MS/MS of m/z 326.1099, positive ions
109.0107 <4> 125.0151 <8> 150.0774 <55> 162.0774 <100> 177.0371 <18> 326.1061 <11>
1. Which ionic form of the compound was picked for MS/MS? [M+H]+
2. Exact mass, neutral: 325.1038
3. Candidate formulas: C10H17F2N5O3S (+1.9 ppm), C20H17ClFN (-2.3 ppm), C15H14F3N3O2 (-3.7 ppm); 30 CHNOPSFCl formulas within 5 ppm
4. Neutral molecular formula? C15H14F3N3O2
5. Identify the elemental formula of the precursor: C15H15F3N3O2+
6. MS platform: Orbitrap ID-X
7. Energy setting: 30% (normalized)
